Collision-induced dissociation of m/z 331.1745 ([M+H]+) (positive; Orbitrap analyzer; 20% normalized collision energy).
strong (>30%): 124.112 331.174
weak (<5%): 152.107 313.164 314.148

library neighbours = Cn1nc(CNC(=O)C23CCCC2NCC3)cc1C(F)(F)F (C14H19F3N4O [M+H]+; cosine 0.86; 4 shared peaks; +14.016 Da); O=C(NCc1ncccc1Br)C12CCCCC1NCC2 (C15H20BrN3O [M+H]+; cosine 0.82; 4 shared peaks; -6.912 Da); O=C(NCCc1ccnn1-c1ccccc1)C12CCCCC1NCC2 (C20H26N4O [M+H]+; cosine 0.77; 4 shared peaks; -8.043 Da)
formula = C15H21F3N4O
smiles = Cn1nc(CNC(=O)C23CCCCC2NCC3)cc1C(F)(F)F
name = rac-(3aR,7aS)-N-{[1-methyl-5-(trifluoromethyl)-1H-pyrazol-3-yl]methyl}-octahydro-1H-indole-3a-carboxamide
